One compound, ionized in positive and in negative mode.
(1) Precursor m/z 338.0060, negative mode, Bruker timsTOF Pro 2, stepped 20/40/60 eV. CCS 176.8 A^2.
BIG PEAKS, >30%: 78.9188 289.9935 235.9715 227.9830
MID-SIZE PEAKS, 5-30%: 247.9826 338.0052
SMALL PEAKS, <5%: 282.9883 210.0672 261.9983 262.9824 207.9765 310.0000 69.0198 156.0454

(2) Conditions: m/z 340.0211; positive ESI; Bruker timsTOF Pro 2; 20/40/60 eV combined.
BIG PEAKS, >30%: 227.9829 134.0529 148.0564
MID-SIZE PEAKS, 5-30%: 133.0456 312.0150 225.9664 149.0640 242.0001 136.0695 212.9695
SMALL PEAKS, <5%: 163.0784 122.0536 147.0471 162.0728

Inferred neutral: 339.0133 from 338.0060 as [M-H]-; 339.0138 from 340.0211 as [M+H]+
Formula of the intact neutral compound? C12H11BrFN5O
For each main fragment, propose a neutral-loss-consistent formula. from the [M-H]- precursor, 235.9715 C10H7BrNO-, 227.9830 C9H8BrFN-, 78.9188 Br-
Output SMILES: c1nnnn1CC(=O)N1CCc2cc(Br)cc(F)c2C1
Known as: 1-(6-bromo-8-fluoro-1,2,3,4-tetrahydroisoquinolin-2-yl)-2-(1H-1,2,3,4-tetrazol-1-yl)ethan-1-one
